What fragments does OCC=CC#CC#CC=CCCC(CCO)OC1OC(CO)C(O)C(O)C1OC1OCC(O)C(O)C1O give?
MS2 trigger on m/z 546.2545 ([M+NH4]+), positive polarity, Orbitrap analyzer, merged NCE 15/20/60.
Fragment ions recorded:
strong (>30%): 71.049 91.054 128.062 217.122 235.133 349.165
medium (5-30%): 85.028 129.069
